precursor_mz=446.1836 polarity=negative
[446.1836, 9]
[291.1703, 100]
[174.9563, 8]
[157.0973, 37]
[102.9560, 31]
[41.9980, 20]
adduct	[M+Cl]-
candidate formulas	C18H38ClN3OS2 (-0.7 ppm), C13H30ClF4N7O (+1.3 ppm), C17H30N7O3P (-1.4 ppm), C19H39ClNO2PS (+3.5 ppm), C23H29N3O4 (-3.9 ppm); 38 CHNOPSFCl formulas within 5 ppm
formula	C23H29N3O4
fragments	291.1703 C16H23N2O3-, 157.0973 C7H13N2O2-, 41.9980 CNO-
smiles	COc1ccc(CCNC(=O)NC2CCCC(OC(=O)Nc3ccccc3)C2)cc1
instrument	Orbitrap ID-X
collision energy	NCE 20/30/60 merged
